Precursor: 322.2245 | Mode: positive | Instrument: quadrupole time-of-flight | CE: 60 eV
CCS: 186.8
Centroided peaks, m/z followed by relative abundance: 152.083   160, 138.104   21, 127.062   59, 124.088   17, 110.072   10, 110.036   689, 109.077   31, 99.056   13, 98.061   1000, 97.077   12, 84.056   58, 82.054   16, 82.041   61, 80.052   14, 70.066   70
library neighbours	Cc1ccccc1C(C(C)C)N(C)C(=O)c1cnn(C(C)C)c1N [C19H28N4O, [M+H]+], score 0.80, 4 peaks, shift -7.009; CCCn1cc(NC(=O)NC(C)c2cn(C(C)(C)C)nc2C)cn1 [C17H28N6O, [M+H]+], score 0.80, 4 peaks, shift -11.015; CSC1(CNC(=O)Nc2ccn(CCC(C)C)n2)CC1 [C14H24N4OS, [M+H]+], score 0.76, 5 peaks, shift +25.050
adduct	[M+H]+
formula	C16H27N5O2
groups	lactam; urea; pyrazole
smiles	C1C(NC(=O)Nc2cnn(CC(C)C)c2C(C)C)CC(=O)N1C
name	1-[(3S)-1-methyl-5-oxopyrrolidin-3-yl]-3-[1-(2-methylpropyl)-5-(propan-2-yl)-1H-pyrazol-4-yl]urea
